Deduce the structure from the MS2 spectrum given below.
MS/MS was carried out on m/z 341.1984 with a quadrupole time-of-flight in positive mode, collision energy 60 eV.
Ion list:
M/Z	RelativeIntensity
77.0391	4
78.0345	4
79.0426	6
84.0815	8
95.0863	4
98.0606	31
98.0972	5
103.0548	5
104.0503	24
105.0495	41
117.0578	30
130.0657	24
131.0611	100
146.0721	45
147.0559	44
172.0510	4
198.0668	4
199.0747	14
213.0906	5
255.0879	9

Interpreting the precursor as [M+H]+ gives M = 341.1984 - 1.0073, i.e. 340.1911 Da.
At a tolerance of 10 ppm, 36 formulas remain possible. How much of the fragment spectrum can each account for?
C16H25FN4O3 +0.2 ppm, 81%
C19H24N4O2 +3.5 ppm, 90%
C14H25ClN8 +6.0 ppm, 81%
C12H21FN10O +8.1 ppm, 88%
The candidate C19H24N4O2 wins on explained fragment intensity; error +3.5 ppm, RDBE 10.
Product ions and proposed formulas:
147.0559 C8H7N2O+, loss of C11H18N2O
146.0721 C8H8N3+, loss of C11H17NO2
131.0611 C8H7N2+, loss of C11H18N2O2
130.0657 C9H8N+, loss of C10H17N3O2
117.0578 C8H7N+, loss of C11H18N3O2
104.0503 C7H6N+, loss of C12H19N3O2
98.0606 C5H8NO+, loss of C14H17N3O
The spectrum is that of 3-(2-methylpropyl)-3-{3-[1-(pyridin-4-yl)cyclobutyl]-1,2,4-oxadiazol-5-yl}pyrrolidin-2-one, C19H24N4O2, SMILES CC(C)CC1(c2nc(C3(c4ccncc4)CCC3)no2)CCNC1=O.
